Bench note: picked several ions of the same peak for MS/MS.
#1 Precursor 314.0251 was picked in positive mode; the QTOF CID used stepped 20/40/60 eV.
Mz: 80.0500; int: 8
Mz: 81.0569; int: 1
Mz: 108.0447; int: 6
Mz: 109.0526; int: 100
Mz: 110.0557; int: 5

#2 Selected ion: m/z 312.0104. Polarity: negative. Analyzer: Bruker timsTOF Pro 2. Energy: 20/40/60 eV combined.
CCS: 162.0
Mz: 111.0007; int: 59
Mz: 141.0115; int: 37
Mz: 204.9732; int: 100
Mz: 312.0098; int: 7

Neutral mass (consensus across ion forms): 313.0178 from 314.0251 as [M+H]+, 313.0177 from 312.0104 as [M-H]-
Q: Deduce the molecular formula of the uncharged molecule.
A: C13H12ClNO4S
Q: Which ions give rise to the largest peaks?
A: from the [M+H]+ precursor, 109.0526 C6H7NO+; 108.0447 C6H6NO+; 80.0500 C5H6N+
Q: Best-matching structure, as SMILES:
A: COc1ccc(Cl)cc1S(=O)(=O)Nc1ccccc1O
